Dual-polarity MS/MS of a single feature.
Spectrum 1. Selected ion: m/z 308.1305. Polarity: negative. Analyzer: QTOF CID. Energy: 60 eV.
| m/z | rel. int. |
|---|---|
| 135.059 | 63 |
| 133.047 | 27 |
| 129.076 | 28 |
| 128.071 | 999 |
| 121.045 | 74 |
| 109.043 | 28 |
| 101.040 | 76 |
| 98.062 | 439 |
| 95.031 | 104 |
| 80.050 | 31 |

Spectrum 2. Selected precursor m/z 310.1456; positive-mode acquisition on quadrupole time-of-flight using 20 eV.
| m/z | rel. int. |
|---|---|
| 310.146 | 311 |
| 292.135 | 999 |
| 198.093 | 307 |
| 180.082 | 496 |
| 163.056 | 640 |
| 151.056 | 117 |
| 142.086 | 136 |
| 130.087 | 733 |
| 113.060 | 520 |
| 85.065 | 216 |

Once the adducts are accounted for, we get 309.1378 from 308.1305 as [M-H]-, 309.1383 from 310.1456 as [M+H]+.
{"formula": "C16H20FNO4", "fragments": "from the [M-H]- precursor, 135.059 C9H8F-, 128.071 C6H10NO2-, 121.045 C8H6F-, 98.062 C5H8NO-, 95.031 C6H4F-", "smiles": "O=C(O)C(CNC(=O)C1CCCOC1)Cc1cccc(F)c1"}
